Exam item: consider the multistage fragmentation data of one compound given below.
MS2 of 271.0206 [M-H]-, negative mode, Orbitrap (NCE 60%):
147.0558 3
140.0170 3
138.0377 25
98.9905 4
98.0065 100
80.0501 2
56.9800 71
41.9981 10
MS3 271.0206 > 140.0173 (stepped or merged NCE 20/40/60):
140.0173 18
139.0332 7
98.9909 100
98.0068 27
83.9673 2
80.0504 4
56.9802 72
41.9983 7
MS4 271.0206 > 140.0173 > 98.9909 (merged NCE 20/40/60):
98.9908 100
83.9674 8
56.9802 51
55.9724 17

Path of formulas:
C10H11N2O3S2- -(C4H5NO2S)-> C6H6NOS- -(C2H3N)-> C4H3OS-
{"formula": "C10H12N2O3S2", "smiles": "Cc1nc(C(=O)NC2(C(=O)O)CCSC2)cs1"}
